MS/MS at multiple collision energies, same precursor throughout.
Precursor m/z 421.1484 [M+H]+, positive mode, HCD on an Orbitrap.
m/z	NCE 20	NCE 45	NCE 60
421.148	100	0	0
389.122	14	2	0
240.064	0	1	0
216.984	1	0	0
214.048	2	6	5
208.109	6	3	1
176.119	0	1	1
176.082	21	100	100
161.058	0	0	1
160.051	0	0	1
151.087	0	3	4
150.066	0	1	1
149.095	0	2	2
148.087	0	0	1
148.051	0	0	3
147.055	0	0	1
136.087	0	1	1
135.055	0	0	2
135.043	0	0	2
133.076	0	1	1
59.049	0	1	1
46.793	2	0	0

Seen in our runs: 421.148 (C20H20F3N4O3+) tops the low-energy scan, 176.082 (C9H10N3O+) tops the high-energy scan.
What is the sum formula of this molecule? C20H19F3N4O3
Can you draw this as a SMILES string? COCCN(C)c1ccc(NC(=O)c2nc(-c3ccccc3)oc2C(F)(F)F)cn1
Any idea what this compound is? DGAT1-IN-3
